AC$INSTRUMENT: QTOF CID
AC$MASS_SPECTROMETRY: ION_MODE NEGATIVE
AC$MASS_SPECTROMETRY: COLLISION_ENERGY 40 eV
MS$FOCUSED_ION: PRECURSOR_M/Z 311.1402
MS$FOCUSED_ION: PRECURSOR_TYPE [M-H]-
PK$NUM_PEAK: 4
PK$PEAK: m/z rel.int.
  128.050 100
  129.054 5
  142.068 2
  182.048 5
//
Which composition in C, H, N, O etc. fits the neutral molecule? C18H20N2O3. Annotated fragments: 182.048 C11H6N2O-; 128.050 C9H6N-. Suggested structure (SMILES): O=C(O)CN(C(=O)c1cccc2cccnc12)C1CCCCC1.
